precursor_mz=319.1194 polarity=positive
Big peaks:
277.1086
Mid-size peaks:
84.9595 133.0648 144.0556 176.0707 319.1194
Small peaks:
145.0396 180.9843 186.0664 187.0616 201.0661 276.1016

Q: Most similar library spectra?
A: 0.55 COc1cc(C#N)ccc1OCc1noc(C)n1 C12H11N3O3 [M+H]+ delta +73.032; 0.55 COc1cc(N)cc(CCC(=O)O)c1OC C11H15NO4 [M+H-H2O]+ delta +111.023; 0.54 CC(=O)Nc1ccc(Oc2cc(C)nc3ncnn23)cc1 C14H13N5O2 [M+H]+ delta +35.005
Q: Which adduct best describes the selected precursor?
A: [M+H]+
Q: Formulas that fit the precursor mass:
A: C18H14N4O2 (+1.4 ppm), C10H18N6O4S (+3.5 ppm), C8H20F2N6OS2 (+4.1 ppm); 32 CHNOPSFCl formulas within 5 ppm
Q: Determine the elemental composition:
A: C18H14N4O2
Q: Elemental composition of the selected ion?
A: C18H15N4O2+
Q: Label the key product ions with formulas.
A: 277.1086 C16H13N4O+
Q: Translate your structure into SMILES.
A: COc1cccc(-c2cc(=O)n3[nH]c(-c4ccccc4)nc3n2)c1
Q: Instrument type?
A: Orbitrap ID-X
Q: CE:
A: 45% (normalized)
